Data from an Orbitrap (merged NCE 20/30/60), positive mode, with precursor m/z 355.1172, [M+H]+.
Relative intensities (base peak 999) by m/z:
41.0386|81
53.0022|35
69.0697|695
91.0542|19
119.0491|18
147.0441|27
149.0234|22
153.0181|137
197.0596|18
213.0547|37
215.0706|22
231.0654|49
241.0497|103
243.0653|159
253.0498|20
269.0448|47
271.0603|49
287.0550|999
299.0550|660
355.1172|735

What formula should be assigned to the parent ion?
C20H19O6+
Formula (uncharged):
C20H18O6
DBE:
12
What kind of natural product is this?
Shikimates and Phenylpropanoids > Isoflavonoids
Annotated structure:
CC(C)=CCc1cc(-c2coc3cc(O)cc(O)c3c2=O)cc(O)c1O
Identified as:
Glycyrrhisoflavone
